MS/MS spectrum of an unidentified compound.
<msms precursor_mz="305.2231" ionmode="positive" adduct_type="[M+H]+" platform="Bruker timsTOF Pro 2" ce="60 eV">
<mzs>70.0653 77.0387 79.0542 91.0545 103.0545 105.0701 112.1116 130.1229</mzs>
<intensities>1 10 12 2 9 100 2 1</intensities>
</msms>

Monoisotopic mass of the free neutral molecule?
304.2151
Ion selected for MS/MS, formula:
C18H29N2O2+
Which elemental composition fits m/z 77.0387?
C6H5+
The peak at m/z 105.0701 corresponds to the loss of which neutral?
C10H20N2O2
Which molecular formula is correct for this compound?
C18H28N2O2
Calc. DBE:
6
Enter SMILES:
C1CN(C(=O)NC(CC)c2ccc(C)cc2)CCC1(C)CO
